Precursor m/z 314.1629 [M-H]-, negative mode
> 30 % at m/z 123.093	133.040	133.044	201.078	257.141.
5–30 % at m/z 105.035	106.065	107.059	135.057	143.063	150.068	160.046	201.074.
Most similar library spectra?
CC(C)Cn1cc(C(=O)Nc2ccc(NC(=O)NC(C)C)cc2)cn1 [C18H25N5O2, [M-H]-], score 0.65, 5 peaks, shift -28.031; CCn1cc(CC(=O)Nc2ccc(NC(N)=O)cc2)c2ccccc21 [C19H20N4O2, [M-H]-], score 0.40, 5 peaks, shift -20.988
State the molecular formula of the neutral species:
C16H21N5O2
Annotate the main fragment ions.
150.068 C7H8N3O-, 135.057 C7H7N2O-, 123.093 C7H11N2-, 105.035 C7H5O-
Proposed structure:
CNC(=O)Nc1ccc(NC(=O)c2cnn(CC(C)C)c2)cc1
Which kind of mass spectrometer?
Bruker timsTOF Pro 2
Which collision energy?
40 eV
Collision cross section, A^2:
185.8
